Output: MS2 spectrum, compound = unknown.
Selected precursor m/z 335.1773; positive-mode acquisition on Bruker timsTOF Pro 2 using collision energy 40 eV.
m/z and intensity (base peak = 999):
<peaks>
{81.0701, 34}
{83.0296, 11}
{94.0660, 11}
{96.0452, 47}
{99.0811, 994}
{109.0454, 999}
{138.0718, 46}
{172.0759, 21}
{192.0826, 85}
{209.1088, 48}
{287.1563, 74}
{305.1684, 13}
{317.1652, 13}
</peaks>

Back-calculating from [M+H]+, 335.1773 - 1.0073 yields a neutral mass of 334.1700 Da.
formula_candidates=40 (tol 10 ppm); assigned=C18H23FN2O3; error=+2.3 ppm; rdbe=8
Diagnostic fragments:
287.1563 C17H20FN2O+, loss of CH4O2
209.1088 C11H14FN2O+, loss of C7H10O2
192.0826 C11H11FNO+, loss of C7H13NO2
138.0718 C8H9FN+, loss of C10H15NO3
109.0454 C7H6F+, loss of C11H18N2O3; fluorobenzyl
99.0811 C6H11O+, loss of C12H13FN2O2
81.0701 C6H9+, loss of C12H15FN2O3
Bond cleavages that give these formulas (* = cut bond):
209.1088 *NC1CCN(Cc2ccc(F)cc2)C1=O
192.0826 *C1CCN(Cc2ccc(F)cc2)C1=O
138.0718 *CN(*)Cc1ccc(F)cc1
109.0454 *Cc1ccc(F)cc1
It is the C18H23FN2O3 compound drawn as CC1(C(=O)NC2CCN(Cc3ccc(F)cc3)C2=O)CCCOC1.
